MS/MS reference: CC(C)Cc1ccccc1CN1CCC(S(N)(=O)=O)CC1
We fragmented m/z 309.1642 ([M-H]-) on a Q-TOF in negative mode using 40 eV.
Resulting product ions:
        mz      Abund
    63.962         39
    78.973        488
    79.981        999
   163.055         89
   309.165         54
Ion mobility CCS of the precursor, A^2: 182.3
